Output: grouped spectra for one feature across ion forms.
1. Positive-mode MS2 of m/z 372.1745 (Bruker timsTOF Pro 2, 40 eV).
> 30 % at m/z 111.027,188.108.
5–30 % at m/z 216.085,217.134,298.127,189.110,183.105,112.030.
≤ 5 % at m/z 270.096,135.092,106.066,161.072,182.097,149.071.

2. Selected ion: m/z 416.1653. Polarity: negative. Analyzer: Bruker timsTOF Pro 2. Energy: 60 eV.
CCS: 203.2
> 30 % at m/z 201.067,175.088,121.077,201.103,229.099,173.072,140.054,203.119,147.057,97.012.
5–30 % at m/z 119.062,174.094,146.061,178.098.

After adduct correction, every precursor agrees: 371.1672 from 372.1745 as [M+H]+; 371.1671 from 416.1653 as [M+HCOO]-.
- Assigned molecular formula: C20H25N3O2S
- For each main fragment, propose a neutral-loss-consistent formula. from the [M+HCOO]- precursor, 229.099 C13H13N2O2-, 201.103 C12H13N2O-, 201.067 C11H9N2O2-, 175.088 C10H11N2O-, 121.077 C7H9N2-
- Report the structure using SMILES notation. Cc1ccsc1CN(C)C(=O)NCc1cccc(NC(=O)C2CCC2)c1
